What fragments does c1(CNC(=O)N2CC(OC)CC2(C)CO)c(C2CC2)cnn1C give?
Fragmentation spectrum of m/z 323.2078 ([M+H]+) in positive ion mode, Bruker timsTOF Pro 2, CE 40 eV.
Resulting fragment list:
79.0548 ... 3%, 88.0398 ... 6%, 94.0660 ... 21%, 95.0612 ... 16%, 96.0815 ... 20%, 97.0654 ... 7%, 100.0397 ... 4%, 106.0658 ... 4%, 108.0812 ... 11%, 112.0763 ... 5%, 114.0554 ... 10%, 119.0609 ... 6%, 120.0691 ... 8%, 122.0847 ... 4%, 123.0922 ... 74%, 135.0924 ... 61%, 140.0712 ... 15%, 146.1183 ... 8%, 172.0976 ... 37%, 178.0983 ... 100%
CCS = 177.3
